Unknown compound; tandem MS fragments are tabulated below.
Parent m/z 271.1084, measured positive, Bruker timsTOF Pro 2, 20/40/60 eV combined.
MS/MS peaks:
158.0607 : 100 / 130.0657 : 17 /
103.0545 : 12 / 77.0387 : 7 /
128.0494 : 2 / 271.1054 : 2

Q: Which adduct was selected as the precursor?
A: [M+H-NH3]+
Q: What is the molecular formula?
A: C15H17N3O3
Q: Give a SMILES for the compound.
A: Cn1cc(C(=O)N2CCOCC2C(N)=O)c2ccccc21
